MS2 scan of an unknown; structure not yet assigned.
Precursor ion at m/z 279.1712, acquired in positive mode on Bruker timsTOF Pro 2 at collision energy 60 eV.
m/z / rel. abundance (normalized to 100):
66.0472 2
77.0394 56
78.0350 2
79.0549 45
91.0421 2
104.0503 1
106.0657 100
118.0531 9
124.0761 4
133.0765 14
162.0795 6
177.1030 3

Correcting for [M+H]+, the parent compound comes out at 279.1712 - 1.0073 = 278.1639 Da.
At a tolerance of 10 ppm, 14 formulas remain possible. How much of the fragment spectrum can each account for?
C15H22N2O3 +3.2 ppm, 75%
C13H19FN6 -5.7 ppm, 70%
C9H23N6O2P +6.9 ppm, 50%
m/z 162.0795 fits C9H10N2O+ from C15H22N2O3 but has no sub-formula in C13H19FN6.
C15H22N2O3 accounts for the largest share of fragment intensity and is selected (+3.2 ppm, RDBE 6).
MS2 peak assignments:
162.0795 C9H10N2O+, loss of C6H13O2
133.0765 C8H9N2+, loss of C7H14O3
118.0531 C7H6N2+, loss of C8H17O3
106.0657 C7H8N+, loss of C8H15NO3
77.0394 C6H5+, loss of C9H18N2O3
Observed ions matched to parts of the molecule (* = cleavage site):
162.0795 *CN(*)C(=O)c1cc(CC)ccn1
106.0657 *c1cc(CC)ccn1
Formula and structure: C15H22N2O3; CCc1ccnc(C(=O)N(CCOC)C2CCOC2)c1
